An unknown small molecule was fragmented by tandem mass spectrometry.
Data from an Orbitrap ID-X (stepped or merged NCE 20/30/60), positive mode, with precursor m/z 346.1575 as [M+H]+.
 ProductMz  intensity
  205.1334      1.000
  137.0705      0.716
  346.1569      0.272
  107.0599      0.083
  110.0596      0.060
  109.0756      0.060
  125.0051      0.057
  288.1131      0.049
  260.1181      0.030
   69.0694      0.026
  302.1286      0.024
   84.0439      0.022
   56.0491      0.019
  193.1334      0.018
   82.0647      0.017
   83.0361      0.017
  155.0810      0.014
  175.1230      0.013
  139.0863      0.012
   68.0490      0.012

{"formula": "C18H23N3O2S", "smiles": "Cc1csc(C(=O)NCc2nn(C3CCCC3)c3c2COCC3)c1"}
